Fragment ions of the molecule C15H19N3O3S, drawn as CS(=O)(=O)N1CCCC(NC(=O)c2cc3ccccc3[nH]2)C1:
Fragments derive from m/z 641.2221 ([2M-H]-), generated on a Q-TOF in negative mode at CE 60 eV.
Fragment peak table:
242.1296:100 (C14H16N3O-)
320.1075:58 (C15H18N3O3S-)
93.9986:26 (CH4NO2S-)
116.0546:10 (C5H10NS-)
177.0688:9 (C6H13N2O2S-)
225.1056:8
116.0515:7 (C8H6N-)
159.0568:3 (C9H7N2O-)
Collision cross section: 238.3
